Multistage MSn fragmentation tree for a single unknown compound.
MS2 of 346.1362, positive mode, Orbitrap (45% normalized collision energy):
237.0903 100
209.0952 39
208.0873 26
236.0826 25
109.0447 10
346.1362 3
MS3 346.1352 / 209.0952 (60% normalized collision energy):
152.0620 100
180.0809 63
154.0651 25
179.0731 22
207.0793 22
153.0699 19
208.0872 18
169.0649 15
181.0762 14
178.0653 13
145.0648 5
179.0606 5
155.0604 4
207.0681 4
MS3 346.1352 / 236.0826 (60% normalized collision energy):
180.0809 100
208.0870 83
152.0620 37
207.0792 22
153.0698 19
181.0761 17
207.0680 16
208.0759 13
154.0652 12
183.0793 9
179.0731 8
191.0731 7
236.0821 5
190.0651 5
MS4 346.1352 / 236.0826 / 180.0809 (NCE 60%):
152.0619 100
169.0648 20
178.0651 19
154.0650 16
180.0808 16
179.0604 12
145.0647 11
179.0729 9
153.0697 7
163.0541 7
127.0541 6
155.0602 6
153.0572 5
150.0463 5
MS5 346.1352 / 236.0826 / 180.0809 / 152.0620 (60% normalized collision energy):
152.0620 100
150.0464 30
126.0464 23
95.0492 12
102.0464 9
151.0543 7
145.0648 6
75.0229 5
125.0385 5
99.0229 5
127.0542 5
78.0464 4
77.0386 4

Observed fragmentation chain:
C21H17FN3O+, minus C7H7F gives C14H10N3O+, minus CN2O gives C13H10N+, minus CH2N gives C12H8+
Question: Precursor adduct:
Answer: [M+H]+
Question: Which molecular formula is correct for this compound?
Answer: C21H16FN3O
Question: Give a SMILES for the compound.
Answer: Fc1ccc(COc2cccc(-c3[nH]ncc3-c3ccncc3)c2)cc1
Question: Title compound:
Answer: LolCDE-IN-1
